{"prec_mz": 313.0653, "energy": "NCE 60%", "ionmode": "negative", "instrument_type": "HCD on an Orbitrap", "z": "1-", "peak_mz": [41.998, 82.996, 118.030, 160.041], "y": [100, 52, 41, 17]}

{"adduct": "[M-H]-", "formula": "C16H14N2O3S", "fragments": "160.041 C9H6NO2-, 82.996 C4H3S-, 41.998 CNO-", "smiles": "c1cccc2oc(=O)cc(NCCNC(=O)c3cccs3)c12"}
